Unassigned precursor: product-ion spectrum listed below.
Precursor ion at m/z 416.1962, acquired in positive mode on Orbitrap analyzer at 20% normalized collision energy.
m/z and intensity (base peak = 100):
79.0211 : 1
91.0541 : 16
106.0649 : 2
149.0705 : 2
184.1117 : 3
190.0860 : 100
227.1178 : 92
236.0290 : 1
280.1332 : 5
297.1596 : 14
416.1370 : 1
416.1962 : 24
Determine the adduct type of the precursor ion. [M+H]+
Give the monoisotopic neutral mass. 415.1896
Identify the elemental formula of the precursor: C25H26N3O3+
Annotation, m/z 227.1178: C14H15N2O+
From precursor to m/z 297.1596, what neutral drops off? C7H5NO
Any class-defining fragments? 91.0541 = benzyl/tropylium
Proposed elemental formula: C25H25N3O3
Any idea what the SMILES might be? COc1ccc(N2CC(NC(=O)N(Cc3ccccc3)c3ccccc3)CC2=O)cc1
